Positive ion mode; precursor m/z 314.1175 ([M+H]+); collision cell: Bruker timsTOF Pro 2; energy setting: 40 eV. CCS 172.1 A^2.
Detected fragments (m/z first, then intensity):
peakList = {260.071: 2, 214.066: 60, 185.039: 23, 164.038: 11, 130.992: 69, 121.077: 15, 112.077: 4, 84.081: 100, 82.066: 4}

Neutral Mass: 313.1096
Fragments: 214.066 C8H12N3O2S+; 130.992 C3H3N2O2S+; 84.081 C5H10N+
Formula: C13H19N3O4S
Smiles: C1CCC(C)(C(=O)O)N1S(=O)(=O)c1cnn(C2CCC2)c1
